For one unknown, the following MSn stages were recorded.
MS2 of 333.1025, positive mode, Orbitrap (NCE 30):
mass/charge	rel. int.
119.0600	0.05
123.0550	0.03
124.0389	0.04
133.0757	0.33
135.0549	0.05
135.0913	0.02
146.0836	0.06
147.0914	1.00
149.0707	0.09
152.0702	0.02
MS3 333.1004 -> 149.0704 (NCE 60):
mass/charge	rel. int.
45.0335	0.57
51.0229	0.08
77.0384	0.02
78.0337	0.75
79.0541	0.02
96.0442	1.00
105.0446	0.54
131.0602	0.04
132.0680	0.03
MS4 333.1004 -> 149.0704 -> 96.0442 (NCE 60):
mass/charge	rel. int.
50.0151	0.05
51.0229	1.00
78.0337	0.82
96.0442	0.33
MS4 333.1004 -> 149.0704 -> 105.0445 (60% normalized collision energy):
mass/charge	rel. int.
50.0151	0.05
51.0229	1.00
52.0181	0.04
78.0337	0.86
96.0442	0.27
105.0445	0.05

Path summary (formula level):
C15H17N4O3S+ -(C7H8N2O2S)-> C8H9N2O+ -(C3H3N)-> C5H6NO+
C15H17N4O3S+ -(C7H8N2O2S)-> C8H9N2O+ -(C2H4O)-> C6H5N2+
Adduct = [M+H]+
Formula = C15H16N4O3S
Smiles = CN1c2ccccc2N(CCNC(=O)c2ccccn2)S1(=O)=O
